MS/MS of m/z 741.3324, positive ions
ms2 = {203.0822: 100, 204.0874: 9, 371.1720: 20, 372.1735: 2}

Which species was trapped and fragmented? [2M+H]+. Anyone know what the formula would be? C17H21F3N4O2. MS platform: Bruker timsTOF Pro 2. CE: 40 eV. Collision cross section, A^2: 267.4.
